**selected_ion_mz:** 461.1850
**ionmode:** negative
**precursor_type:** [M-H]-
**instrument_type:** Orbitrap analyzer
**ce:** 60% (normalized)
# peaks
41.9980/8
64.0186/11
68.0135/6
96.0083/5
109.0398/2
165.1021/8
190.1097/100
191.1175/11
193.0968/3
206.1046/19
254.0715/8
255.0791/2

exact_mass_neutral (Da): 462.1937
What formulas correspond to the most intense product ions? 64.0186 C4H2N-, 41.9980 CNO-
Single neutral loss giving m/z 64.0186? C18H27N3O5S
Peaks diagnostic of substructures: 41.9980 = cyanate
Proposed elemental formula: C22H30N4O5S
Does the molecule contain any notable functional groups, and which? amide, sulfonamide, piperidine, furan
Structure, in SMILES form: O=S(=O)(c1c[nH]c(C(=O)N2CCCCCC2)c1)N1CCCC(C(=O)NCc2ccco2)C1
Exam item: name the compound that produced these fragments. 1-{[5-(AZEPANE-1-CARBONYL)-1H-PYRROL-3-YL]SULFONYL}-N-[(FURAN-2-YL)METHYL]PIPERIDINE-3-CARBOXAMIDE
